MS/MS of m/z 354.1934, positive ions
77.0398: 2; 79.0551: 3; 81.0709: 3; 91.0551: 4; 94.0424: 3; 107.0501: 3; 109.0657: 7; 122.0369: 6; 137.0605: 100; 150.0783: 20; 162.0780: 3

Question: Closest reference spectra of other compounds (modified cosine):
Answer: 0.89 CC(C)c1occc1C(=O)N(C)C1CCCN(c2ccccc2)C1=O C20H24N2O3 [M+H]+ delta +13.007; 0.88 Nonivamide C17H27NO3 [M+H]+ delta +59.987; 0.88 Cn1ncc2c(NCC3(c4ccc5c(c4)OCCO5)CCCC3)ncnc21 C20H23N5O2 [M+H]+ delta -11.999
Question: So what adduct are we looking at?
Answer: [M+H]+
Question: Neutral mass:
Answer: 353.1852
Question: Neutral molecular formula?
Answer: C19H23N5O2
Question: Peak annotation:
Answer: 150.0783 C6H8N5+; 137.0605 C8H9O2+; 109.0657 C7H9O+
Question: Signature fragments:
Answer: 91.0551 = benzyl/tropylium
Question: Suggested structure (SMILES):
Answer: COc1cccc(CNc2ncnc3c2cnn3C)c1OC1CCCC1
Question: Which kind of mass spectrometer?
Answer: Bruker timsTOF Pro 2
Question: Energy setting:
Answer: 40 eV
Question: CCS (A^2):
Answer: 185.3
